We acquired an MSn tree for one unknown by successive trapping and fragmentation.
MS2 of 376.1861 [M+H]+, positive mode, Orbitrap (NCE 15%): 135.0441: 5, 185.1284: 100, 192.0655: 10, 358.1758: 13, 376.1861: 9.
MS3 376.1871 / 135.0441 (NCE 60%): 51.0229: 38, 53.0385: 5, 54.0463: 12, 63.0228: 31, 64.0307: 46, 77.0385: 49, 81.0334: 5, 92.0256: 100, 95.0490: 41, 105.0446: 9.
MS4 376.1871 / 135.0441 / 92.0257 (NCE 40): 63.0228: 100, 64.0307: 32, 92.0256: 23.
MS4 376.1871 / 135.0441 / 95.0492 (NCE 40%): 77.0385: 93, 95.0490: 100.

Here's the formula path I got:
C19H26N3O5+, minus C11H19N3O3 gives C8H7O2+, minus C2H3O gives C6H4O+
C19H26N3O5+, minus C11H19N3O3 gives C8H7O2+, minus C2O gives C6H7O+
1. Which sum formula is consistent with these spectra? C19H25N3O5
2. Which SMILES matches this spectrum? COc1cccc(C(=O)NCC(=O)NC2CCC(=O)NC2C2CCCO2)c1
